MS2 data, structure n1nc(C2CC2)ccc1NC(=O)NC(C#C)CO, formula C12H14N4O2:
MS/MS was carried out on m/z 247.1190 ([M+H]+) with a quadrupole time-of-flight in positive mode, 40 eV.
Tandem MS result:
# small peaks, <5%
93.0578
# mid-size peaks, 5-30%
92.0502, 94.0657, 109.0770, 110.0722, 119.0614 [C7H7N2+], 162.0673 [C8H8N3O+]
# big peaks, >30%
136.0879 [C7H10N3+]
